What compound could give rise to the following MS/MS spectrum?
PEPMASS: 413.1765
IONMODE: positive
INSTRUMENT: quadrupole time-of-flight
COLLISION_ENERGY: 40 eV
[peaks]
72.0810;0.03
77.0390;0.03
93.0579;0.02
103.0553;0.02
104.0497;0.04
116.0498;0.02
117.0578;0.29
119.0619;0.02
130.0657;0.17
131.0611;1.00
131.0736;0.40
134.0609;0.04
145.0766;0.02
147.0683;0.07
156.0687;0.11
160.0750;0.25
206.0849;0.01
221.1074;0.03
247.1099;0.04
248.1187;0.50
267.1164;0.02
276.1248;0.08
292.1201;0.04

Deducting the [M+H]+ adduct from the precursor gives 413.1765 - 1.0073 = 412.1692 Da.
Mass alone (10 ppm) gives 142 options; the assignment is C20H24N6O2S, error +2.6 ppm, RDBE 12.
So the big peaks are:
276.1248 C16H14N5+, loss of C4H11NO2S
131.0736 C9H9N+, loss of C11H16N5O2S
130.0657 C9H8N+, loss of C11H17N5O2S
117.0578 C8H7N+, loss of C12H18N5O2S
Fragment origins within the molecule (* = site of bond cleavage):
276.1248 *c1ccc2c(c1)CCN2Cc1nnnn1-c1ccccc1
131.0736 *CN1CCc2cc(*)ccc21
130.0657 *CN1CCc2cc(*)ccc21
117.0578 *c1ccc2c(c1)CCN2*
We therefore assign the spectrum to CCN(CC)S(=O)(=O)c1ccc2c(c1)CCN2Cc1nnnn1-c1ccccc1, a compound of formula C20H24N6O2S.
